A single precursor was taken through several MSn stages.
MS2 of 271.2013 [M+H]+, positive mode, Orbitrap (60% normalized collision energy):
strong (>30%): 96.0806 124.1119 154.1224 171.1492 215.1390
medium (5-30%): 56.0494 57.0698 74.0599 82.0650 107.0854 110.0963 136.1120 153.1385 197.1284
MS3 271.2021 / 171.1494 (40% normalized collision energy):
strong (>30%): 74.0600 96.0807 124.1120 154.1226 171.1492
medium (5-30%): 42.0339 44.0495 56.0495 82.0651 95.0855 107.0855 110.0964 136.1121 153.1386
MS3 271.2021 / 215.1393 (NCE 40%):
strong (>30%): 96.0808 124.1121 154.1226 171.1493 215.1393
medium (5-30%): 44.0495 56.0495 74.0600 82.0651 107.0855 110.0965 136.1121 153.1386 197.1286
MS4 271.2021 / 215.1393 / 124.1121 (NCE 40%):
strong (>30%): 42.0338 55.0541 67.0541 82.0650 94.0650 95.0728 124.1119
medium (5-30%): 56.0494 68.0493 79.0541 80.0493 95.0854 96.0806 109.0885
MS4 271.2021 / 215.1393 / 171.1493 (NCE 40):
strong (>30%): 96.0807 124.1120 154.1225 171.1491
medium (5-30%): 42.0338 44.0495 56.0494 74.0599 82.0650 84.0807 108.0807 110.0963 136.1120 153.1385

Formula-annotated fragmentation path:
C14H27N2O3+, minus C5H8O2 gives C9H19N2O+
C14H27N2O3+, minus C4H8 gives C10H19N2O3+, minus C2H5NO3 gives C8H14N+
C14H27N2O3+, minus C4H8 gives C10H19N2O3+, minus CO2 gives C9H19N2O+
{"formula": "C14H26N2O3", "smiles": "CC1OCC2(CCNCC2)C1NC(=O)OC(C)(C)C"}
